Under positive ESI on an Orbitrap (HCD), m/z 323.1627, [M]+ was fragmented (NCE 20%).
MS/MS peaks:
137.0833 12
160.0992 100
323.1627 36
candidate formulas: C19H21N3O2 (-0.4 ppm), C9H19F2N9O2 (+0.8 ppm), C12H21N9S (-2.5 ppm), C13H27Cl2N5 (-3.4 ppm), C12H18FN9O (+4.4 ppm); 14 CHNOPSFCl formulas within 5 ppm
formula: C19H21N3O2
fragments: 160.0992 C10H12N2+, 137.0833 C8H11NO+
groups: urea; benzene ring; indole
smiles: CCOc1ccccc1NC(=O)Nc1cn(CC)c2ccccc12
name: 1-(2-ethoxyphenyl)-3-(1-ethyl-1H-indol-3-yl)urea
